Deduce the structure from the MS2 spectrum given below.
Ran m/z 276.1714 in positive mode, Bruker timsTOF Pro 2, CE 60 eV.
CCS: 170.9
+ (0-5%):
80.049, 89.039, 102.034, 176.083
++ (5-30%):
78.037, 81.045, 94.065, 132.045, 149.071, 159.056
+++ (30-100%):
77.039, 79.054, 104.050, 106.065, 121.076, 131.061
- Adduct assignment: [M+H]+
- Suggest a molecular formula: C15H21N3O2
- Write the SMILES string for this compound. CCC(C)(CCO)NC(=O)c1ccc2cncn2c1C
